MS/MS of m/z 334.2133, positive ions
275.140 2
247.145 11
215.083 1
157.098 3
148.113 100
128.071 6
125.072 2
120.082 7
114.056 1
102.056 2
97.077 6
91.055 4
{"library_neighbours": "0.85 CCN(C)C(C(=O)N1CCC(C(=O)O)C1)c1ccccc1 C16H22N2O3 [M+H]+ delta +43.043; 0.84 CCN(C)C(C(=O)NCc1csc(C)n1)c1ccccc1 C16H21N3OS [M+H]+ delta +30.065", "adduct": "[M+H]+", "formula": "C18H27N3O3", "fragments": "247.145 C14H19N2O2+; 148.113 C10H14N+; 128.071 C6H10NO2+; 120.082 C8H10N+; 97.077 C5H9N2+", "diagnostic_ions": "91.055 = benzyl/tropylium", "smiles": "CCN(C)C(C(=O)N1CCCN(C(=O)OC)CC1)c1ccccc1", "instrument": "Bruker timsTOF Pro 2", "collision_energy": "40 eV", "ccs": "172.5"}
